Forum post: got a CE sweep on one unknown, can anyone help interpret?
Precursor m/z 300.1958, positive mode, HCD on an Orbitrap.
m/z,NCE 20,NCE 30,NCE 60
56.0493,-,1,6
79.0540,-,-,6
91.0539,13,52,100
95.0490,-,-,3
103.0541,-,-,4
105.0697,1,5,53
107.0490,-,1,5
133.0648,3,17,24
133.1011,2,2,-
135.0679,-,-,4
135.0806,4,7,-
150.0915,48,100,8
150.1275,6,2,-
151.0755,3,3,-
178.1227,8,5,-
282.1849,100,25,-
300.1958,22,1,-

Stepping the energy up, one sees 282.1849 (C19H24NO+) lose its lead to 91.0539 (C7H7+).
Which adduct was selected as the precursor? [M+H]+. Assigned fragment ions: 282.1849 C19H24NO+, 150.0915 C9H12NO+, 133.0648 C9H9O+, 105.0697 C8H9+, 91.0539 C7H7+. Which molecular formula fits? C19H25NO2. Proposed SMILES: CC(CCc1ccccc1)NC(C)C(O)c1ccc(O)cc1. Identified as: Lopac-N-153.
